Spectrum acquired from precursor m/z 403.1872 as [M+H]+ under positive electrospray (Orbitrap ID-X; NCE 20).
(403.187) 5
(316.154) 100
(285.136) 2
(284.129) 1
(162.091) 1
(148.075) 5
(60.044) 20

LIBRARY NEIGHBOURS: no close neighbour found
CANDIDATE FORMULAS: C21H32ClFO2S (+0.9 ppm), C21H26N2O6 (+2.1 ppm), C15H27F4N4O2P (-2.1 ppm), C19H28F2N2O3S (+2.6 ppm); 63 CHNOPSFCl formulas within 5 ppm
FORMULA: C21H26N2O6
CLASS: Phenylpropanoids and polyketides > Stilbenes
NAME: Ombrabulin
SMILES: COc1ccc(C=Cc2cc(OC)c(OC)c(OC)c2)cc1NC(=O)C(N)CO
